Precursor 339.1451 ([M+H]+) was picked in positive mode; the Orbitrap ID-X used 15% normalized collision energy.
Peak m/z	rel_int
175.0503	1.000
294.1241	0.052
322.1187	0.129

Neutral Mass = 338.1379
Formula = C18H18N4O3
Rdbe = 12
Smiles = COc1ccn2ncc(C(=O)NC(Cc3ccccc3)C(N)=O)c2c1
